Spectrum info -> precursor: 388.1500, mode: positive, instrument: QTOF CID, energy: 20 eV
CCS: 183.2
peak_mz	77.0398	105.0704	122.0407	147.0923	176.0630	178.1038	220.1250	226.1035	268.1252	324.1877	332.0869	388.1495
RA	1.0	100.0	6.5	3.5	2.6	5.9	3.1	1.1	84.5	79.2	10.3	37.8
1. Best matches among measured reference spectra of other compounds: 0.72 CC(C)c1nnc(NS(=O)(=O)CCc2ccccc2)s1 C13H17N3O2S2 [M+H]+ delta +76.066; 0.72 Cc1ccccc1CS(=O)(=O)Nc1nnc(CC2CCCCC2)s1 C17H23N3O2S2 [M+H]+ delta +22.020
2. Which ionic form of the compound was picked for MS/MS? [M+H]+
3. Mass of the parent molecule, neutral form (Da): 387.1417
4. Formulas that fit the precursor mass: C10H23F2N9OS2 (-2.0 ppm), C17H21ClF3N5 (-2.7 ppm), C20H22FN3O2S (+2.7 ppm); 109 CHNOPSFCl formulas within 10 ppm
5. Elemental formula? C20H22FN3O2S
6. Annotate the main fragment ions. 332.0869 C16H15FN3O2S+; 220.1250 C12H15FN3+; 105.0704 C8H9+
7. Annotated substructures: sulfone, benzene ring, aryl fluoride
8. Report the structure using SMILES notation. Cc1ccccc1CS(=O)(=O)c1nnc(-c2ccccc2F)n1CC(C)C
9. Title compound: 3-(2-fluorophenyl)-5-[(2-methylphenyl)methanesulfonyl]-4-(2-methylpropyl)-4H-1,2,4-triazole
